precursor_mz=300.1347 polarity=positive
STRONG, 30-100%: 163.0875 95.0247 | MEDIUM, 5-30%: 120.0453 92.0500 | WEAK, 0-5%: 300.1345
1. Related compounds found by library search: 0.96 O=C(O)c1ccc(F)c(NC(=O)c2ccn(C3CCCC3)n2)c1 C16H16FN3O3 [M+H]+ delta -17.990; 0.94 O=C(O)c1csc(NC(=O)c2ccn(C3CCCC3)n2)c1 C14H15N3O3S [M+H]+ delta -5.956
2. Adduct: [M+H]+
3. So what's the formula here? C16H17N3O3
4. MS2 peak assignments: 163.0875 C9H11N2O+, 120.0453 C7H6NO+, 95.0247 C4H3N2O+, 92.0500 C6H6N+
5. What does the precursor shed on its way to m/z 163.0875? C7H7NO2
6. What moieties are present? carboxylic acid; amide; benzene ring; pyrazole
7. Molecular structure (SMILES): O=C(O)c1cccc(NC(=O)c2ccn(C3CCCC3)n2)c1
8. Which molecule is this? 3-(1-cyclopentyl-1H-pyrazole-3-amido)benzoic acid
9. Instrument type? Bruker timsTOF Pro 2
10. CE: 20/40/60 eV combined
11. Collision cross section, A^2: 176.8
